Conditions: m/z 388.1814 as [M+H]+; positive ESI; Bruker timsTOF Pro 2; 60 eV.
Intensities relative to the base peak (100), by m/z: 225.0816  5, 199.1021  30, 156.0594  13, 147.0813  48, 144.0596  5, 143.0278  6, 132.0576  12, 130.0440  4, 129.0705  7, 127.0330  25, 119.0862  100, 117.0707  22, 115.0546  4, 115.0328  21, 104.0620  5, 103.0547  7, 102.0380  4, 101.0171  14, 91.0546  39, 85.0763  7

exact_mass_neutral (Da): 387.1729. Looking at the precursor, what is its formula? C19H26N5O2S+. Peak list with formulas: 147.0813 C10H11O+; 119.0862 C9H11+; 91.0546 C7H7+. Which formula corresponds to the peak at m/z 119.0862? C9H11+. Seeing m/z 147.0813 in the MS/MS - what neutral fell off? C9H15N5OS. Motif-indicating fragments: 91.0546 = benzyl/tropylium. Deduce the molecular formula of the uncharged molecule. C19H25N5O2S. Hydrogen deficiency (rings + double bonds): 10. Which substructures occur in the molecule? aniline nitrogen, urea, benzene ring, piperazine. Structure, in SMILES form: CCc1nsc(N2CCN(C(=O)NC3CCOc4c(C)cccc43)CC2)n1.
